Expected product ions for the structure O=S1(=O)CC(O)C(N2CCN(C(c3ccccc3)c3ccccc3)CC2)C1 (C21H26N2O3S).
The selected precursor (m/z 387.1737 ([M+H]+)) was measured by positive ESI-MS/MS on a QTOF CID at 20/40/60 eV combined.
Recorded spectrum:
152.063:16 165.071:15 167.086:100
Collision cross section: 192.7
